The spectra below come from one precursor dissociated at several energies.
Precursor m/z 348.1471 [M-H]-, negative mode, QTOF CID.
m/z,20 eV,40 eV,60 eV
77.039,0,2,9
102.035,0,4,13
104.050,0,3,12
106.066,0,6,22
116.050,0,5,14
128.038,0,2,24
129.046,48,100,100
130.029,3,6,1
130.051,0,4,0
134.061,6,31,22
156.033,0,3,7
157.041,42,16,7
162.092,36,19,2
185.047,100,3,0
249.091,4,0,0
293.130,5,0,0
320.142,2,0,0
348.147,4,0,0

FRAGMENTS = 185.047 C9H5N4O-; 162.092 C10H12NO-; 134.061 C8H8NO-; 116.050 C8H6N-; 106.066 C7H8N-; 104.050 C7H6N-; 102.035 C7H4N-
FORMULA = C19H19N5O2
SMILES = N(C(=O)Cc1ccc(-n2cnnn2)cc1)(c1ccccc1)C1CCOC1
